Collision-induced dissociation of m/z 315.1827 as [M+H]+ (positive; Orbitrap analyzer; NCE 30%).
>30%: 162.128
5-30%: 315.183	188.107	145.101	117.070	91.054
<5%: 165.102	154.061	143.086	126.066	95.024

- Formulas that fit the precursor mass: C14H23FN4O3 (0.0 ppm), C17H22N4O2 (+3.7 ppm), C13H27FO7 (+4.3 ppm); 12 CHNOPSFCl formulas within 5 ppm
- Formula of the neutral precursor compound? C17H22N4O2
- Molecular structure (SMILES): N1(C(=O)Nc2cn(C)nc2OC)CCC(Cc2ccccc2)C1
